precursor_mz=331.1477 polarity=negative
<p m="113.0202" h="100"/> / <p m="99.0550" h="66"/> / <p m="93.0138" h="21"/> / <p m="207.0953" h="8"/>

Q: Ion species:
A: [M+HCOO]-
Q: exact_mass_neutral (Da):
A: 286.1493
Q: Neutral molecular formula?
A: C14H20F2N2O2
Q: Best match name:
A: 1-[1-(2,4-difluorophenyl)-2-methylpropyl]-3-[(2R)-2-hydroxypropyl]urea
Q: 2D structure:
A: CC(O)CNC(=O)NC(c1ccc(F)cc1F)C(C)C
Q: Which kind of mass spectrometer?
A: Bruker timsTOF Pro 2
Q: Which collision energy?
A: 40 eV
Q: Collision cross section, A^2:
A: 185.3
